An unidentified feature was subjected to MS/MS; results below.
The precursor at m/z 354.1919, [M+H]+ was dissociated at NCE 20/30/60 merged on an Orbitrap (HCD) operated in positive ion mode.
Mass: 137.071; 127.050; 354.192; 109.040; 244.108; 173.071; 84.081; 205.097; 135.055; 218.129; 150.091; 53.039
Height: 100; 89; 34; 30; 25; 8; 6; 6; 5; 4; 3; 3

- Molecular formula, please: C19H23N5O2
- Structure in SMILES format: CCn1nc(C)cc1C(=O)N1CCC(n2c(=O)[nH]c3ccccc32)CC1
